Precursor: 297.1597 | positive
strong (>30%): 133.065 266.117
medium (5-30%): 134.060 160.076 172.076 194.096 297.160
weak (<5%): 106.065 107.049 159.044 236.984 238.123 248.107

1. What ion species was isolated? [M+H]+
2. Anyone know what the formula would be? C18H20N2O2
3. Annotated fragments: 266.117 C17H16NO2+; 194.096 C14H12N+; 172.076 C11H10NO+; 134.060 C8H8NO+; 133.065 C9H9O+
4. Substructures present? amide, secondary amine, benzene ring
5. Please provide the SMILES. c12ccccc1OCC(C(=O)Nc1cccc(CNC)c1)C2
6. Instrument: Orbitrap ID-X
7. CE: NCE 20%
